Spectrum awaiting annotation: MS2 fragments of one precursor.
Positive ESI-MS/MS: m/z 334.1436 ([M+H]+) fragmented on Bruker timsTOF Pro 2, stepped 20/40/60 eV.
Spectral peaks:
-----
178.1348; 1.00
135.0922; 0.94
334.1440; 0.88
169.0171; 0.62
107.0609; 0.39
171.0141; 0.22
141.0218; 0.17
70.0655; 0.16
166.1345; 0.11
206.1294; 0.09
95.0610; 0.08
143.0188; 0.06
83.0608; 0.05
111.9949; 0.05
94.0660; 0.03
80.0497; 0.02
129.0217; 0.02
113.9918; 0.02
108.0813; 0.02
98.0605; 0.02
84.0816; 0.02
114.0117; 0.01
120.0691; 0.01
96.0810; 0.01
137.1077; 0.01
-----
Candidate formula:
C16H20ClN5O
Can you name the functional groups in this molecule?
amide; tertiary amine; pyridine; piperidine; pyrazole; aryl chloride
Structure, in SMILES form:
Cn1cc(C2CCN(CC(=O)Nc3ccc(Cl)cn3)CC2)cn1
